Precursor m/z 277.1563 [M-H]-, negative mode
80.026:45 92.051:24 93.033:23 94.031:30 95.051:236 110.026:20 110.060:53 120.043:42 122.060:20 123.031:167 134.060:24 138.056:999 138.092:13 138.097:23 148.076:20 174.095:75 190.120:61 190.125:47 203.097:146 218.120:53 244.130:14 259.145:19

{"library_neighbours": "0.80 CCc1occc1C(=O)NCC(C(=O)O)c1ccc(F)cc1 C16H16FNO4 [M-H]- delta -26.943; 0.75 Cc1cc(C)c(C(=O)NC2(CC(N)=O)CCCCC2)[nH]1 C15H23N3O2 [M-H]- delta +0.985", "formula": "C15H22N2O3", "rdbe": "6", "groups": "amide; furan", "smiles": "CCc1occc1C(=O)NC1(CC(N)=O)CCCCC1", "name": "N-[1-(carbamoylmethyl)cyclohexyl]-2-ethylfuran-3-carboxamide", "instrument": "Bruker timsTOF Pro 2", "collision_energy": "40 eV", "ccs": "166.8"}
